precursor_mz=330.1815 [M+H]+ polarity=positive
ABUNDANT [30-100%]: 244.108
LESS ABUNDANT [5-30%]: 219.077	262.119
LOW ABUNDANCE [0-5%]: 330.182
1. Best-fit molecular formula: C18H23N3O3
2. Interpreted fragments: 262.119 C13H16N3O3+; 244.108 C13H14N3O2+; 219.077 C11H11N2O3+
3. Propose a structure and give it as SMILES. CCC1(C)COCCN1C(=O)c1cc(=O)n(-c2ccc(C)cc2)[nH]1
4. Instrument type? Orbitrap ID-X
5. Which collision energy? NCE 15%
